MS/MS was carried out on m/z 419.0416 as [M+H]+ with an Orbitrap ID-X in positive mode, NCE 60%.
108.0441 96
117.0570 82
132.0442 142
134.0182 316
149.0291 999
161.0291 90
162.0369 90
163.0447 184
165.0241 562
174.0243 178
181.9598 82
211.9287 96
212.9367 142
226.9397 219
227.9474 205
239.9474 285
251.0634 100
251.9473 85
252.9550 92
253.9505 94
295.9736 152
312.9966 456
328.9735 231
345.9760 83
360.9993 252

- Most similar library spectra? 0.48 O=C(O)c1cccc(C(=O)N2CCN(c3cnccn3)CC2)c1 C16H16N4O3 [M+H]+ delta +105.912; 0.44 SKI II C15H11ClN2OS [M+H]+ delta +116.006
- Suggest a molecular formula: C19H19BrN2O2S
- In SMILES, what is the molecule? O(C)c1ccccc1N=c1scc(-c2ccc(Br)cc2)n1CCCO
- Name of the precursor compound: 3-(4-(4-bromophenyl)-2-[(2-methoxyphenyl)imino]-1,3-thiazol-3(2H)-yl)-1-propanol
